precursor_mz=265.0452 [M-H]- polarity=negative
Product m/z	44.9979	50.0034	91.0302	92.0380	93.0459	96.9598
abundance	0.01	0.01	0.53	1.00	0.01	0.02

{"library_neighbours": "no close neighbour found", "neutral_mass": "266.0525", "candidate_formulas": "C12H11FN2O2S (-0.2 ppm), C6H10F4N2O5 (-0.4 ppm), C7H14F3O5P (-2.3 ppm), C14H15ClOS (-2.8 ppm), C9H9F3N2O4 (+3.9 ppm); 19 CHNOPSFCl formulas within 5 ppm", "formula": "C12H11FN2O2S", "smiles": "O=S(=O)(Cc1ccc(F)cc1)Nc1cccnc1", "instrument": "Orbitrap ID-X", "collision_energy": "60% (normalized)"}
